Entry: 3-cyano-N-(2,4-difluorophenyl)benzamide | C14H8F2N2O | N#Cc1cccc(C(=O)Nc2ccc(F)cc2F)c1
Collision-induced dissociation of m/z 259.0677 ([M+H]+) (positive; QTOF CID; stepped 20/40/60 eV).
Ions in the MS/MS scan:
intense [over 30%] at m/z 102.0340 130.0303 259.0682.
moderate [5 to 30%] at m/z 75.0229.
faint [up to 5%] at m/z 74.0149 76.0183 101.0200 128.0311 156.0273.
CCS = 158.9
